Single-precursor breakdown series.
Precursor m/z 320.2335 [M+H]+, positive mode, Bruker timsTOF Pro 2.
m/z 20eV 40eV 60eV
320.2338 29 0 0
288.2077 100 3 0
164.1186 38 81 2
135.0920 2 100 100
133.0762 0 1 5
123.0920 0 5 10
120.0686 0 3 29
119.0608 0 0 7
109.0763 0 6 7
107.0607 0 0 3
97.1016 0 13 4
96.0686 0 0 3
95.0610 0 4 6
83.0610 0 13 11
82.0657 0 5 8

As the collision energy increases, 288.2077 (C17H26N3O+) gives way to 135.0920 (C8H11N2+) as the dominant ion.
{"fragments": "288.2077 C17H26N3O+; 164.1186 C9H14N3+; 135.0920 C8H11N2+; 120.0686 C7H8N2+; 97.1016 C7H13+; 83.0610 C4H7N2+", "formula": "C18H29N3O2", "smiles": "COC1(c2nccn2C)CCN(C(=O)CC2CCCCC2)CC1"}
